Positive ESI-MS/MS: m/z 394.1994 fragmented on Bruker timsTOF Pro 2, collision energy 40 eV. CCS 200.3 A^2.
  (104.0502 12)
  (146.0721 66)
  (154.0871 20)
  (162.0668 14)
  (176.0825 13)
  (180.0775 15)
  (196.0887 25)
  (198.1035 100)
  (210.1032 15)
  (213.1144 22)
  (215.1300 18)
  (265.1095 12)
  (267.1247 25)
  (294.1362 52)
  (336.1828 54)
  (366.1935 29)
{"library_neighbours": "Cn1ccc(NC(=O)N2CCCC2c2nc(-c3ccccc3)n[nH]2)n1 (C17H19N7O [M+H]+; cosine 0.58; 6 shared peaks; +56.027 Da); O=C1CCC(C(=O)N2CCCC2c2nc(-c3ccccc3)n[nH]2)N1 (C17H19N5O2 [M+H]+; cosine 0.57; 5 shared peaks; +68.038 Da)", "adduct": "[M+H]+", "neutral_mass": "393.1913", "formula": "C20H23N7O2", "fragments": "215.1300 C12H15N4+, 213.1144 C12H13N4+, 198.1035 C12H12N3+, 196.0887 C12H10N3+, 146.0721 C8H8N3+", "groups": "amide; benzene ring; pyrrolidine", "smiles": "CC1(Cn2cc(C(=O)N3CCCC3c3nc(-c4ccccc4)n[nH]3)nn2)COC1"}
